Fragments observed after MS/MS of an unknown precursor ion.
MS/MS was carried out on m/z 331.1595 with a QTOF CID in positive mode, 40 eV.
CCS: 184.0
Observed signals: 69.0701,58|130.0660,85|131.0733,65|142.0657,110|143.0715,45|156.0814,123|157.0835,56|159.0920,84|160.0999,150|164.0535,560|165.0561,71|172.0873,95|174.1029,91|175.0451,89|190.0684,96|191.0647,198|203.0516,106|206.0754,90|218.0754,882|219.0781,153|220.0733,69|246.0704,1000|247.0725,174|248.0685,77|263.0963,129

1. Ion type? [M+H]+
2. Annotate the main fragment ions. 263.0963 C12H15N4OS+; 246.0704 C12H12N3OS+; 218.0754 C11H12N3S+; 206.0754 C10H12N3S+; 174.1029 C10H12N3+; 172.0873 C10H10N3+; 69.0701 C5H9+
3. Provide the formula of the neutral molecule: C17H22N4OS
4. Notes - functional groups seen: amide; thioether; benzene ring
5. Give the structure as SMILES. Cc1ccc(C)c(-n2cnnc2SCC(=O)NC(C)C2CC2)c1
